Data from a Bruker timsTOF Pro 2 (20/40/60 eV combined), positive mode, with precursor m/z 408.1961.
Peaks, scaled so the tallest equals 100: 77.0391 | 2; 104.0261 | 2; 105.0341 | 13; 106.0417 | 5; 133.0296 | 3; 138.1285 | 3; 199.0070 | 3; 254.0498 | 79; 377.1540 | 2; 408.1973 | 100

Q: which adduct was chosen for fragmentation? [M+H]+. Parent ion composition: C20H30N3O4S+. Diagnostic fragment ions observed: 105.0341 = benzoyl, 77.0391 = phenyl. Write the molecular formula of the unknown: C20H29N3O4S. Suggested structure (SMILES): COc1ccc(C(=O)N2CCC3(CCCN3C)CC2)cc1S(=O)(=O)NC1CC1. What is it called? N-cyclopropyl-2-methoxy-5-{1-methyl-1,8-diazaspiro[4.5]decane-8-carbonyl}benzene-1-sulfonamide.
